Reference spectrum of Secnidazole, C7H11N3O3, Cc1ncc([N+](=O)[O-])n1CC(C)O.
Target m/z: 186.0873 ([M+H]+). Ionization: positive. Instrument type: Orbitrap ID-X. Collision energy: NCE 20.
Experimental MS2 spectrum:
186.087  0.17
128.045  1.00
59.049  0.15
